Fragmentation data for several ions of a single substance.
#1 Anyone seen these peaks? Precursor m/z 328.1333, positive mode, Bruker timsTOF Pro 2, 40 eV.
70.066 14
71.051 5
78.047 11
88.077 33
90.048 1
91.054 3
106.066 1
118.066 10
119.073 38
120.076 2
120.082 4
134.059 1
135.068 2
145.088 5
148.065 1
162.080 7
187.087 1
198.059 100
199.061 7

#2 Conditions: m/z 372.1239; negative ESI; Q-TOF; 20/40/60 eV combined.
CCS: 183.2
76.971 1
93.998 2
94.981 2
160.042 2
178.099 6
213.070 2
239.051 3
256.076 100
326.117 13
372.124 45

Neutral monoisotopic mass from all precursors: 327.1260 from 328.1333 as [M+H]+, 327.1257 from 372.1239 as [M+HCOO]-.
Molecular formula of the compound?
C14H21N3O4S
Q: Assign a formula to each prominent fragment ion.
from the [M+H]+ precursor, 198.059 C9H12NO2S+, 119.073 C8H9N+, 88.077 C4H10NO+, 78.047 C6H6+, 70.066 C4H8N+
Identify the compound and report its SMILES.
CN(c1cccc(CNC(=O)NC2CC(O)C2)c1)S(C)(=O)=O
